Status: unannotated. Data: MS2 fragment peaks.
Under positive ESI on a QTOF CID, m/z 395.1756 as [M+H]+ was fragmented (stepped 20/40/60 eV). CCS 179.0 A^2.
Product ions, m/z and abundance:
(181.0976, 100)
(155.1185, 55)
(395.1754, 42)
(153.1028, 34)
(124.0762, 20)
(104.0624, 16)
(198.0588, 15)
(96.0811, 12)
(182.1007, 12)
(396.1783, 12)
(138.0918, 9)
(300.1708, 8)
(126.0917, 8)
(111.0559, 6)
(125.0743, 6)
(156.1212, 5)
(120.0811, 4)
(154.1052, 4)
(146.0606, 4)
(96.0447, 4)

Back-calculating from [M+H]+, 395.1756 - 1.0073 yields a neutral mass of 394.1683 Da.
Accurate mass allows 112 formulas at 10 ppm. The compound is C18H26N4O4S (+2.1 ppm, 8 rings plus double bonds).
Product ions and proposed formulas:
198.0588 C9H12NO2S+, loss of C9H15N3O2
181.0976 C9H13N2O2+, loss of C9H14N2O2S
155.1185 C8H15N2O+, loss of C10H12N2O3S
153.1028 C8H13N2O+, loss of C10H14N2O3S
124.0762 C7H10NO+, loss of C11H17N3O3S
104.0624 C8H8+, loss of C10H19N4O4S
96.0811 C6H10N+, loss of C12H17N3O4S
Correct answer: CNS(=O)(=O)Cc1ccc(CNC(=O)N2CCCC3C(=O)N(C)CC32)cc1 with formula C18H26N4O4S
